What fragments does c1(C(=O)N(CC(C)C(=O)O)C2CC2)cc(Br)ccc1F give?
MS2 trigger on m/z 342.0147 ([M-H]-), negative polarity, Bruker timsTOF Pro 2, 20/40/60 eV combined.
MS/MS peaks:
mass=78.9189;height=80[Br-] mass=172.9408;height=100[C6H3BrF-] mass=255.9780;height=95[C10H8BrFNO-] mass=342.0139;height=18[C14H14BrFNO3-]
Ion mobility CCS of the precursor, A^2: 178.2
